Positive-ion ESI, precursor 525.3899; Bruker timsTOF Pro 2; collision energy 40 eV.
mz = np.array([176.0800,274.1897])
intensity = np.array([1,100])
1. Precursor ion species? [2M+Na]+
2. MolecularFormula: C14H25N3O
3. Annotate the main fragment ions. 274.1897 C14H25N3NaO+
4. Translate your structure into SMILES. CC(C)(C)C(C)(C)NC(=O)c1ccn(C(C)C)n1
5. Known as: 1-(propan-2-yl)-N-(2,3,3-trimethylbutan-2-yl)-1H-pyrazole-3-carboxamide
